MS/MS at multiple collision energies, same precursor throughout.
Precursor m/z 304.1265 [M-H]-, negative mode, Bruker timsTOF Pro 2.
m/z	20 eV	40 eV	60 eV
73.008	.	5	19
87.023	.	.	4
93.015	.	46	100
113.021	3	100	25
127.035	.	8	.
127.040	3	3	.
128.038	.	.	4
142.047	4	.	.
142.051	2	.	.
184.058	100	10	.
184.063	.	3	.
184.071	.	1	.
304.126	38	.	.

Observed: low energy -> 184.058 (C9H8F2NO-) base peak; high energy -> 93.015 (C6H2F-) base peak.
Question: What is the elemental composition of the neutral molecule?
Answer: C16H17F2N3O
Question: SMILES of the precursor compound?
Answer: CC(NCC(=O)NCc1cc(F)cc(F)c1)c1ccncc1
